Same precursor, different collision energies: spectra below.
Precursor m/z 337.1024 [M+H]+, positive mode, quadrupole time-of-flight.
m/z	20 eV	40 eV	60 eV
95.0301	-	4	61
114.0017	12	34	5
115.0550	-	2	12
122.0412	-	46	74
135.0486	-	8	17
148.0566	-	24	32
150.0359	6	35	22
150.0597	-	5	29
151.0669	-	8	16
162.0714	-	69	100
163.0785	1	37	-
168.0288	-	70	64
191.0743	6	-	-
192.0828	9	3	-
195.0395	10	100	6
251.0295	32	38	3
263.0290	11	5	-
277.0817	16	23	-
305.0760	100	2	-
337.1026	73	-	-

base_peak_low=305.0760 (C15H14FN2O2S+); base_peak_high=162.0714 (C10H9FN+)
What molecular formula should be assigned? C16H17FN2O3S. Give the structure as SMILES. s1cc(C)nc1Oc1ccc(NC(=O)C(OC)C2CC2)cc1F. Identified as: 2-cyclopropyl-N-{3-fluoro-4-[(4-methyl-1,3-thiazol-2-yl)oxy]phenyl}-2-methoxyacetamide.
